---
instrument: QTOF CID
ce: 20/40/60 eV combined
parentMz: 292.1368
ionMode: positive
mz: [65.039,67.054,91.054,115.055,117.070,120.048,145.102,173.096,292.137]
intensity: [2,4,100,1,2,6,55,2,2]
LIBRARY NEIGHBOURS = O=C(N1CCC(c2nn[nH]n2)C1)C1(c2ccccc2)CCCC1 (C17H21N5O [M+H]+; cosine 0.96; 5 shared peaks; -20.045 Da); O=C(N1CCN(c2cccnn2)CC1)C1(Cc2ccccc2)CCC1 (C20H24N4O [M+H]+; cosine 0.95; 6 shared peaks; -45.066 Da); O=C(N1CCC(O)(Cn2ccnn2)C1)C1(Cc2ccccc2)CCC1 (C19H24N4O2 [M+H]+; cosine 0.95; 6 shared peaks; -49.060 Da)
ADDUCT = [M+H]+
FORMULA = C16H21NO2S
PRECURSOR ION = C16H22NO2S+
FRAGMENTS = 145.102 C11H13+; 120.048 C4H10NOS+; 91.054 C7H7+; 67.054 C5H7+
DIAGNOSTIC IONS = 91.054 = benzyl/tropylium
SMILES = O=C(N1CCS(=O)CC1)C1(Cc2ccccc2)CCC1
